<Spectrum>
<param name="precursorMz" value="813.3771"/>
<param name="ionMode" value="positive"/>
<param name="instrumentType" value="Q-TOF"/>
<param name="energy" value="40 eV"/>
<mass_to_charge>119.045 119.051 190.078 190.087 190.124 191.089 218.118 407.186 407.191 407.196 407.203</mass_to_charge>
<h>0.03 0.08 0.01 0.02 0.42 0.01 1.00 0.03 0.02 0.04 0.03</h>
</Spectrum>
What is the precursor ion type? [2M+H]+. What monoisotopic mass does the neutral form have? 406.1868. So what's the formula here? C22H25F3N2O2. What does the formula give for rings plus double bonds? 10. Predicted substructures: amide, benzene ring, trifluoromethyl. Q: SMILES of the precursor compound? Cc1ccccc1C(=O)NC(C(=O)NC(C)c1cccc(C(F)(F)F)c1)C(C)C.
